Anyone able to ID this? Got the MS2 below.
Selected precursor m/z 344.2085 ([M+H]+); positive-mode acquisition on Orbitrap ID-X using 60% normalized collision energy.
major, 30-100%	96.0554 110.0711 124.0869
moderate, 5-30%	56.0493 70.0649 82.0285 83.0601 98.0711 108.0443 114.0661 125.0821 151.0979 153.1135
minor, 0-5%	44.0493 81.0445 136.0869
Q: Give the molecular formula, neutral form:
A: C18H25N5O2
Q: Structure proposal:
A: CCC(C)Oc1ccc(NC(=O)N2CCCn3nc(N)cc3C2)cc1
